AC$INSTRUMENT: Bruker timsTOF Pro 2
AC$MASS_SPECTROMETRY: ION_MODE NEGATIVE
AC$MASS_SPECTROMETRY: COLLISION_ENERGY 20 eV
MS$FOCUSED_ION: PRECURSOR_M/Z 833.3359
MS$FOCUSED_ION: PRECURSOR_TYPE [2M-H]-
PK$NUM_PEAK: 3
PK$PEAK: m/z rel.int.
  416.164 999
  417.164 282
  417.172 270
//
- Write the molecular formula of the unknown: C21H27N3O4S
- Unsaturation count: 10
